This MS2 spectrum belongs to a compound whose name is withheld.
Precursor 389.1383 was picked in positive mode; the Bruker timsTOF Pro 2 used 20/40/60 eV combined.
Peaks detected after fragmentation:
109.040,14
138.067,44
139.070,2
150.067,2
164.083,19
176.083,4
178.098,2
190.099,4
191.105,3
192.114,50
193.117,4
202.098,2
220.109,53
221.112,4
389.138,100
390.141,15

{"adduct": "[M+H]+", "formula": "C19H21ClN4O3", "smiles": "COc1ccnc(N2CCC(C(=O)N3CCOc4ccc(Cl)cc43)CC2)n1", "name": "6-chloro-4-[1-(4-methoxypyrimidin-2-yl)piperidine-4-carbonyl]-3,4-dihydro-2H-1,4-benzoxazine"}
